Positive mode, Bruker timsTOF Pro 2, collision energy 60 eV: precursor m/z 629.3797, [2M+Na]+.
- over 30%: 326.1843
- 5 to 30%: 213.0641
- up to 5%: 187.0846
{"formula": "C17H25N3O2", "smiles": "NC(=O)c1cccc(CCNC(=O)NCCC2CCCC2)c1"}
